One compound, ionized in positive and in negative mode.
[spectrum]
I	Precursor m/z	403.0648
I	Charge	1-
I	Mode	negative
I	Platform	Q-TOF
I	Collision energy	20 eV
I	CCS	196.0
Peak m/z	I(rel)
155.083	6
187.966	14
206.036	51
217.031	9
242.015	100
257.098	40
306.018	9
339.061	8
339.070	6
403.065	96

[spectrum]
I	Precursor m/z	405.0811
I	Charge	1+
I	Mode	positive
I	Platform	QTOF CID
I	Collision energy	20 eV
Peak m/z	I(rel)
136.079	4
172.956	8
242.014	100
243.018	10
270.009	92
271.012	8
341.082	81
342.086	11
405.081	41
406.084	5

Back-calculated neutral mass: 404.0721 from 403.0648 as [M-H]-; 404.0738 from 405.0811 as [M+H]+.
formula	C17H22Cl2N2O3S
fragments	from the [M-H]- precursor, 257.098 C11H17N2O3S-; 242.015 C11H10Cl2NO-; 206.036 C11H9ClNO-; 187.966 C7H4Cl2NO-
smiles	CC(CCS(C)=O)NC(=O)C1CCCN1C(=O)c1cc(Cl)cc(Cl)c1
